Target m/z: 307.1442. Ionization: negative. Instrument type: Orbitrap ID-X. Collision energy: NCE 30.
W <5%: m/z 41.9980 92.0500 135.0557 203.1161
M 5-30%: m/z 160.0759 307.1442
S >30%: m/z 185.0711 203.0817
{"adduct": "[M-H]-", "candidate_formulas": "C11H24N4O4S (-1.1 ppm), C19H20N2O2 (-3.2 ppm), C11H22ClFN6O (-4.2 ppm), C12H25N2O5P (+4.4 ppm); 14 CHNOPSFCl formulas within 5 ppm", "formula": "C19H20N2O2", "smiles": "O=C(NCCc1ccccc1)c1ccccc1NC(=O)C1CC1"}
